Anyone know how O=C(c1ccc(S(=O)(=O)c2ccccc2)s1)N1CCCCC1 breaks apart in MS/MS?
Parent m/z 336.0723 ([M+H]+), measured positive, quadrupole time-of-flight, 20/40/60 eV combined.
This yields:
(336.073 100) "C16H18NO3S2+"
(250.984 54) "C11H7O3S2+"
(125.006 52) "C6H5OS+"
(97.011 27) "C5H5S+"
(77.039 10) "C6H5+"
(252.980 6)
(112.076 5) "C6H10NO+"
(69.070 3) "C5H9+"
(127.002 3)
(84.081 3) "C5H10N+"
(110.990 2) "C5H3OS+"
CCS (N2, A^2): 179.8
